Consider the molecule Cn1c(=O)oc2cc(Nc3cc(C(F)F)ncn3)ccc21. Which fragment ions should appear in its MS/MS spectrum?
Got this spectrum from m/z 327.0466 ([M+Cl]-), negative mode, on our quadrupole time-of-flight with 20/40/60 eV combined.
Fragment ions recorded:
BEGIN PEAKS
181.031/2
200.049/3
207.029/3 (C11H3N4O-)
228.046/8
235.027/5 (C12H3N4O2-)
235.047/2
255.029/2
275.041/42
276.046/30 (C12H6F2N4O2-)
291.070/100 (C13H9F2N4O2-)
END PEAKS
